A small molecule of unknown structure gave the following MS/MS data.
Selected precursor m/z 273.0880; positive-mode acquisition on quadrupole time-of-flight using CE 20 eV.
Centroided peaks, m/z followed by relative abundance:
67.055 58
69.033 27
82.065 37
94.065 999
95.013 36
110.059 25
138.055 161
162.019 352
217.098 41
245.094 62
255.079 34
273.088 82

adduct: [M+H-H2O]+
neutral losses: CO (carbon monoxide) to 245.094
formula: C14H14N2O5
groups: carboxylic acid; amide; piperidine; furan
name: 1-[5-(furan-2-yl)-1,2-oxazole-3-carbonyl]piperidine-3-carboxylic acid
smiles: O=C(O)C1CCCN(C(=O)c2cc(-c3ccco3)on2)C1
